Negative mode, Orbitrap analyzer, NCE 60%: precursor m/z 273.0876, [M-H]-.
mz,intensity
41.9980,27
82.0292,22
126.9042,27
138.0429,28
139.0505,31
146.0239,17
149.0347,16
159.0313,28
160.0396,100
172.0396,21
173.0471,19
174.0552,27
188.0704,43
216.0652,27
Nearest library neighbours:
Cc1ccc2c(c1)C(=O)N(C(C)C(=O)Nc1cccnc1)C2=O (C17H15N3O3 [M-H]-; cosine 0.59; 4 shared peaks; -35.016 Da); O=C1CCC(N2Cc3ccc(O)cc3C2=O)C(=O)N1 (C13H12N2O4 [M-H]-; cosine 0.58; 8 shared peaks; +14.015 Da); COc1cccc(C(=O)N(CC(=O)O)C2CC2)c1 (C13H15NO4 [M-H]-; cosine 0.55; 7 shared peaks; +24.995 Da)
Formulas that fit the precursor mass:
C9H15ClN6O2 (+1.4 ppm), C14H14N2O4 (-1.8 ppm), C8H15N6O3P (+2.0 ppm), C15H15FN2S (+3.2 ppm), C14H17ClF2O (+4.7 ppm); 12 CHNOPSFCl formulas within 5 ppm
Identify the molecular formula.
C14H14N2O4
Which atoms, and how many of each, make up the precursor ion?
C14H13N2O4-
Annotate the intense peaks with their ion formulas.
216.0652 C12H10NO3-; 188.0704 C11H10NO2-; 174.0552 C10H8NO2-; 160.0396 C9H6NO2-; 159.0313 C9H5NO2-; 139.0505 C6H7N2O2-; 138.0429 C6H6N2O2-; 41.9980 CNO-
Any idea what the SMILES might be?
CN1C(=O)CCC(N2Cc3ccc(O)cc3C2=O)C1=O
